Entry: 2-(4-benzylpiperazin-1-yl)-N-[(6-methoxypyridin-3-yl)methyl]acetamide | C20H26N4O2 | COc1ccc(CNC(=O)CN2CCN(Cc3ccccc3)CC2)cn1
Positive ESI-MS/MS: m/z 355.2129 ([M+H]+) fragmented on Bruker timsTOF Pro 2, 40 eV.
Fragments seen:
70.065 ... 123 (C4H8N+), 91.055 ... 876 (C7H7+), 94.065 ... 68 (C6H8N+), 97.076 ... 193 (C5H9N2+), 99.092 ... 108 (C5H11N2+), 122.060 ... 999 (C7H8NO+), 146.097 ... 178 (C10H12N+), 189.139 ... 620 (C12H17N2+).
CCS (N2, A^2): 187.4
